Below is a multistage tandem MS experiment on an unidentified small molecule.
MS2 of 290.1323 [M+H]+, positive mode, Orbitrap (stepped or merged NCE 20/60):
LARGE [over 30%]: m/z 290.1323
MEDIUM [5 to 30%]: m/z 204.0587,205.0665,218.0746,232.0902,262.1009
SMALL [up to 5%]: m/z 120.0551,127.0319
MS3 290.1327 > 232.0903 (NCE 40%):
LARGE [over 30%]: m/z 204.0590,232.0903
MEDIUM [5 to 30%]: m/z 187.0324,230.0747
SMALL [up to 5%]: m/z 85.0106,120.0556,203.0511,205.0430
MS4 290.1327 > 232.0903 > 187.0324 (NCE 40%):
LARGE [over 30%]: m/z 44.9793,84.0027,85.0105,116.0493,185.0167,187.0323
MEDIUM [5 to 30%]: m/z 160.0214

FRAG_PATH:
C15H20N3OS+ -(C3H6O)-> C12H14N3S+ -(C2H7N)-> C10H7N2S+
{"formula": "C15H19N3OS", "smiles": "CCNc1cc(-c2nc(C3CCOCC3)cs2)ccn1"}
